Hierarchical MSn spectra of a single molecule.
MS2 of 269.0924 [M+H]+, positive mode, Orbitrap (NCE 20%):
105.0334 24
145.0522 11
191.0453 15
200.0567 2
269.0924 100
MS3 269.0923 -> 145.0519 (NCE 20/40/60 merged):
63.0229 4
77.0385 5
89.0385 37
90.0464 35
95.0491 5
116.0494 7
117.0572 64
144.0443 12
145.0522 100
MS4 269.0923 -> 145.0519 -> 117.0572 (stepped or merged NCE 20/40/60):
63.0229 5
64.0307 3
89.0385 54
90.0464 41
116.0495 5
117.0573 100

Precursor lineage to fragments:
C15H13N2O3+ -(C6H6NO2)-> C9H7NO+ -(CO)-> C8H7N+
1. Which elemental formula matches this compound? C15H12N2O3
2. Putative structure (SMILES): C(=O)(C=CNc1cccc([N+](=O)[O-])c1)c1ccccc1
